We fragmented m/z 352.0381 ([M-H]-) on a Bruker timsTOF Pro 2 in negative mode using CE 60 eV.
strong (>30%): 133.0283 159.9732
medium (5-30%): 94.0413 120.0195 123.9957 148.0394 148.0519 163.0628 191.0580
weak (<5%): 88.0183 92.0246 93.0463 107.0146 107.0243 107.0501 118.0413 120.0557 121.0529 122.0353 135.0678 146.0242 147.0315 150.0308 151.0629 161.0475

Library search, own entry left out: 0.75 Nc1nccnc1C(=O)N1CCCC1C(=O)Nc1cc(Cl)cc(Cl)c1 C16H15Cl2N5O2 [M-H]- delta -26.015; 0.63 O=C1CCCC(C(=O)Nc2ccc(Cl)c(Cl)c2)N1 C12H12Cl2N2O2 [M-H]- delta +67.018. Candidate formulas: C17H14ClF2NOS (+0.3 ppm), C14H13Cl2N5O2 (+2.1 ppm), C11H19Cl2F2NO3S (+6.5 ppm), C18H7N7S (-8.5 ppm); 129 CHNOPSFCl formulas within 10 ppm. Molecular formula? C14H13Cl2N5O2. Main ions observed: 191.0580 C8H7N4O2-, 163.0628 C7H7N4O-, 159.9732 C6H4Cl2N-, 148.0519 C7H6N3O-, 147.0315 C6H3N4O-, 123.9957 C6H3ClN-, 120.0195 C5H2N3O-, 94.0413 C4H4N3-. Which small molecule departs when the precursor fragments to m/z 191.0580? C6H5Cl2N. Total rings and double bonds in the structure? 10. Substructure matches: amide; benzene ring; aryl chloride. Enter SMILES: CN(CC(=O)Nc1ccc(Cl)c(Cl)c1)C(=O)c1nccnc1N.
